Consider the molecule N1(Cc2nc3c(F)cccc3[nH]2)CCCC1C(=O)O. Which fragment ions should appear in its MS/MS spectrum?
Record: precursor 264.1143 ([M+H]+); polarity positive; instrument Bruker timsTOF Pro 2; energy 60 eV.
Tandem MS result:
m/z 70.066 100, 83.073 7, 95.029 4, 100.076 48, 102.034 13, 117.045 3, 122.040 7, 128.071 5, 129.046 6, 137.051 4, 149.051 15.
